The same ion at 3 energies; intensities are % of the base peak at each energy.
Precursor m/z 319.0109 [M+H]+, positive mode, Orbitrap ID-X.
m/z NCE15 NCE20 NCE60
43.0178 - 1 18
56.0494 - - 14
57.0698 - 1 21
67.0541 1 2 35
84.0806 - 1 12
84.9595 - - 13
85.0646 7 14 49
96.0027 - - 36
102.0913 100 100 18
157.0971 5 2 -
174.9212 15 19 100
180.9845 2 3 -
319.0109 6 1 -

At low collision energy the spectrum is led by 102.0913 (C5H12NO+); at high energy, 174.9212 (C5H4BrS+) takes over.
Fragments	174.9212 C5H4BrS+; 102.0913 C5H12NO+; 96.0027 C5H4S+; 85.0646 C5H9O+; 84.0806 C5H10N+; 67.0541 C5H7+; 57.0698 C4H9+; 56.0494 C3H6N+
Formula	C11H15BrN2O2S
Smiles	O=C(NCc1ccc(Br)s1)NCC1CCCO1
